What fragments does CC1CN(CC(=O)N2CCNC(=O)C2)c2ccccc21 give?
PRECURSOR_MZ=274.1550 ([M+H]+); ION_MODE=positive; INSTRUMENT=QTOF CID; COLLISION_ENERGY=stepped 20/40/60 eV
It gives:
<peaks>
mz:91.055 ab:4 = C7H7+
mz:106.066 ab:3 = C7H8N+
mz:117.058 ab:10 = C8H7N+
mz:118.065 ab:12 = C8H8N+
mz:129.070 ab:2 = C10H9+
mz:130.066 ab:20 = C9H8N+
mz:131.073 ab:17 = C9H9N+
mz:144.082 ab:2 = C10H10N+
mz:146.097 ab:100 = C10H12N+
mz:274.155 ab:9 = C15H20N3O2+
</peaks>
Collision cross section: 166.7
